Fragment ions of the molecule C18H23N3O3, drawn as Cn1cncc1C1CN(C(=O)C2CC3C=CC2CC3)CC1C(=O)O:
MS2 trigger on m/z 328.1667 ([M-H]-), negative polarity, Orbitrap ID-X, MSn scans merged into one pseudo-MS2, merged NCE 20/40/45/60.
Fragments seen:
- 41.9984, 36 CNO-
- 80.0378, 5 C4H4N2-
- 81.0455, 7 C4H5N2-
- 106.0534, 4 C6H6N2-
- 121.0768, 20 C7H9N2-
- 150.0923, 100 C9H12NO-
- 194.0934, 5 C9H12N3O2-
- 328.1661, 79 C18H22N3O3-
